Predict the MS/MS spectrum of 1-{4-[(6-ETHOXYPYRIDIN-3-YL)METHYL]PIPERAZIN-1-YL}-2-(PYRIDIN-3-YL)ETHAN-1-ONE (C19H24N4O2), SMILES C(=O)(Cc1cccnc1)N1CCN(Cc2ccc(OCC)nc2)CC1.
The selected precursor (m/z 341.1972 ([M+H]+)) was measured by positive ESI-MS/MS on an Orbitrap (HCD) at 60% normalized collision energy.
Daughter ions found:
[53.038 4][C4H5+] [80.049 9][C5H6N+]
[108.044 100][C6H6NO+] [120.044 3][C7H6NO+]
[136.075 12][C8H10NO+]
